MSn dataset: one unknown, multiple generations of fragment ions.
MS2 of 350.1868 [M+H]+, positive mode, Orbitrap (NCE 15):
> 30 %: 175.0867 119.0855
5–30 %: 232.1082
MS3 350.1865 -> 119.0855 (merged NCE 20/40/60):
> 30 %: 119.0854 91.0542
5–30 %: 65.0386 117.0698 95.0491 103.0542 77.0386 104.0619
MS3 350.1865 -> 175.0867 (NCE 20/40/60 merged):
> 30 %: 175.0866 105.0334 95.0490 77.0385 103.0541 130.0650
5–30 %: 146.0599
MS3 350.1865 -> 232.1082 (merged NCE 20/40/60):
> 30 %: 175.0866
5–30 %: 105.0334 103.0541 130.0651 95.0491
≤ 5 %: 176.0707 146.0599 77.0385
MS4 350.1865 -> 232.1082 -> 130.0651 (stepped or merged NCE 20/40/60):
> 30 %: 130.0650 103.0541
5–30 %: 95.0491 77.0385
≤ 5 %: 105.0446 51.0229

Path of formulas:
C21H24N3O2+ -(C12H13N3O2)-> C9H11+
C21H24N3O2+ -(C11H13NO)-> C10H11N2O+
C21H24N3O2+ -(C9H10)-> C12H14N3O2+ -(C3H6N2O2)-> C9H8N+
MolecularFormula:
C21H23N3O2
Suggested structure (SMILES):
Cc1ccc(C(C)N(C)C(=O)NCc2cc(-c3ccccc3)on2)cc1
